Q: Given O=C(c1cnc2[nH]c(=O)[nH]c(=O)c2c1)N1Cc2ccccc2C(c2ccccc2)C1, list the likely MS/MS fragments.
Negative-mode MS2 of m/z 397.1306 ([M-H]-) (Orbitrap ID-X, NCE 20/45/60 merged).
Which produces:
Product m/z,Relative,Ion
41.998,40.8,CNO-
119.025,4.3,
219.114,2.0,
312.106,6.7,
354.125,16.9,
397.131,100.0,C23H17N4O3-
